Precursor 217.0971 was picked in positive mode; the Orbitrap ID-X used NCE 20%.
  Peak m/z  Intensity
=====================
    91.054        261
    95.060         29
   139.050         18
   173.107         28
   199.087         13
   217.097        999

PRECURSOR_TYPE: [M+H]+. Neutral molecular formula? C12H12N2O2. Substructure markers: 91.054 = benzyl/tropylium. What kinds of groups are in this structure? carboxylic acid; benzene ring; pyrazole. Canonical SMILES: Cn1ncc(C(=O)O)c1Cc1ccccc1.
